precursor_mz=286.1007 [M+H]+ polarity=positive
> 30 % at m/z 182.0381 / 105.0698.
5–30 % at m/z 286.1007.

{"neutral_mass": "285.0936", "formula": "C15H15N3OS", "fragments": "182.0381 C7H8N3OS+; 105.0698 C8H9+", "smiles": "CC(NCc1nc(=O)c2sccc2[nH]1)c1ccccc1", "instrument": "Orbitrap ID-X", "collision_energy": "NCE 15"}
